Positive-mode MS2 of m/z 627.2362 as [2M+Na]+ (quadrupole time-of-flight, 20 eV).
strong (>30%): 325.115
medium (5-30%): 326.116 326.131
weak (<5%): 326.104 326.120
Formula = C14H17F3N2O2
